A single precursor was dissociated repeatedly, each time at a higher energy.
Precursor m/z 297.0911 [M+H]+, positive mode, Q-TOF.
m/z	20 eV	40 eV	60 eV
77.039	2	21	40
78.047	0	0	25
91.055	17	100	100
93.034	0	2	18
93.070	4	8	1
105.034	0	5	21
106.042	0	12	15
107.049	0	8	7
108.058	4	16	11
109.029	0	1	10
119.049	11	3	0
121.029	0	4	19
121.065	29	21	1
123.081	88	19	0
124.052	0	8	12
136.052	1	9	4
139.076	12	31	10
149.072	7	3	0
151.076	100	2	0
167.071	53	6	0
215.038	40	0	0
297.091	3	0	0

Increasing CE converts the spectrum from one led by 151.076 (C9H11O2+) to one led by 91.055 (C7H7+).
Dominant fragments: 215.038 C9H11O4S+, 151.076 C9H11O2+, 139.076 C8H11O2+, 123.081 C8H11O+, 121.065 C8H9O+, 119.049 C8H7O+, 108.058 C7H8O+, 106.042 C7H6O+. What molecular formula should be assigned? C13H16N2O4S. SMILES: O=S(=O)(c1cc(OC)c(C)cc1OC)n1ccc(C)n1.
